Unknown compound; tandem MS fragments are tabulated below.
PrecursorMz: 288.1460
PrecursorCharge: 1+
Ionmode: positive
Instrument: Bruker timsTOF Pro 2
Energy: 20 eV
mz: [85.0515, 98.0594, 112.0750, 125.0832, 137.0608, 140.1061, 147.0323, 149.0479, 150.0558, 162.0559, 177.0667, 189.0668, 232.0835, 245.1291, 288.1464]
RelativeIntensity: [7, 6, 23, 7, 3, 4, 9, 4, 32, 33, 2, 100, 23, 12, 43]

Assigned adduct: [M+H]+. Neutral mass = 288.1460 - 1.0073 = 287.1387 Da.
Of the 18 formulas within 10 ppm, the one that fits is C14H17N5O2 (+1.7 ppm, RDBE 9).
Main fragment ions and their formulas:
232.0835 C10H10N5O2+, loss of butene (C4H8)
162.0559 C9H8NO2+, loss of C5H10N4
150.0558 C8H8NO2+, loss of C6H10N4
125.0832 C5H9N4+, loss of C9H9NO2
85.0515 C2H5N4+, loss of C12H13NO2
Annotated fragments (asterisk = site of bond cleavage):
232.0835 *n1nnnc1COc1ccc(C#N)cc1OC
162.0559 *COc1ccc(C#N)cc1OC
150.0558 *Oc1ccc(C#N)cc1OC
125.0832 *c1nnnn1CCCC
Solution: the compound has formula C14H17N5O2 and SMILES CCCCn1nnnc1COc1ccc(C#N)cc1OC.
